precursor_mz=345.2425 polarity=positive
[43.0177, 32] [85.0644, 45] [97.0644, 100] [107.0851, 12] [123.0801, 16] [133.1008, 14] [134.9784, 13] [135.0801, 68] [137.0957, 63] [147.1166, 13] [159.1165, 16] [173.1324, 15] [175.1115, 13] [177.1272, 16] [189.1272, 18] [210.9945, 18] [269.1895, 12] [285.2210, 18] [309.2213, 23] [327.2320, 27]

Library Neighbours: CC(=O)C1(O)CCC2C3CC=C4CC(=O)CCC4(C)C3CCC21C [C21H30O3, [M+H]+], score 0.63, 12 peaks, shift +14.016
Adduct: [M+H]+
Formula: C22H32O3
Fragments: 137.0957 C9H13O+, 135.0801 C9H11O+, 97.0644 C6H9O+, 85.0644 C5H9O+, 43.0177 C2H3O+
Class: Steroids and steroid derivatives / Pregnane steroids
Name: medrysone
Smiles: O=C(C)C1CCC2C3CC(C)C4=CC(=O)CCC4(C)C3C(O)CC12C
Instrument: Orbitrap ID-X
Collision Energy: NCE 30
